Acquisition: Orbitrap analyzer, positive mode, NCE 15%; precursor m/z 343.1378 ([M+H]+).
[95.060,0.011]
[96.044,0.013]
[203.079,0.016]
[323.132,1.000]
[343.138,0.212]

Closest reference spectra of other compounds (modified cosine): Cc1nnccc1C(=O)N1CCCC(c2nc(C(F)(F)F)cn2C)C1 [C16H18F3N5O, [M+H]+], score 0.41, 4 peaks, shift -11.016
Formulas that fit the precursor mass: C15H17F3N4O2 (+0.5 ppm), C16H21F2N2O2P (-1.0 ppm), C10H15FN10O3 (-2.2 ppm); 36 CHNOPSFCl formulas within 5 ppm
So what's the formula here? C15H17F3N4O2
Label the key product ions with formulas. 323.132 C15H17F2N4O2+
Which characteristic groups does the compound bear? amide; pyrazole; trifluoromethyl
Putative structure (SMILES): Cc1cc(CNC(=O)Cn2nc(C(F)(F)F)c3c2CCCC3)on1
